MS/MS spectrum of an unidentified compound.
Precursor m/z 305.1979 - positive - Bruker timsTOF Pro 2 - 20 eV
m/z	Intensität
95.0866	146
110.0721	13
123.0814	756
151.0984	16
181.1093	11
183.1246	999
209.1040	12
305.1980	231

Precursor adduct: [M+H]+. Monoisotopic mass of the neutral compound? 304.1899. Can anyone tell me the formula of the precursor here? C16H25N4O2+. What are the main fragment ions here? 183.1246 C8H15N4O+; 123.0814 C8H11O+; 95.0866 C7H11+. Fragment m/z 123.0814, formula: C8H11O+. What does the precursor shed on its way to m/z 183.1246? C8H10O. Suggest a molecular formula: C16H24N4O2. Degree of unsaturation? 7. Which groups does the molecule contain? amide, methoxy, pyrrolidine. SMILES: COC1CC(c2nc(C)n[nH]2)N(C(=O)C(C)=C2CCCC2)C1.
